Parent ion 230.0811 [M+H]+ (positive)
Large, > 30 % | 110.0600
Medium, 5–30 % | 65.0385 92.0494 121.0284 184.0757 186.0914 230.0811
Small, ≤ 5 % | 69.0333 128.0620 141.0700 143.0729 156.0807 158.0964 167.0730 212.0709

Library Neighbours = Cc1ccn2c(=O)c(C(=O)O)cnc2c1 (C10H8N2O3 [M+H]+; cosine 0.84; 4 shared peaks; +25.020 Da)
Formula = C13H11NO3
Precursor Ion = C13H12NO3+
Fragments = 212.0709 C13H10NO2+, 186.0914 C12H12NO+, 184.0757 C12H10NO+, 143.0729 C10H9N+, 121.0284 C7H5O2+, 110.0600 C6H8NO+, 92.0494 C6H6N+, 65.0385 C5H5+
Neutral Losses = H2O (water) to 212.0709, CO2 (carbon dioxide) to 186.0914, CH2O2 (formic acid (or H2O + CO)) to 184.0757
Smiles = Cc1cccnc1Oc1ccc(C(=O)O)cc1
Instrument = Orbitrap ID-X
Collision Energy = 45% (normalized)
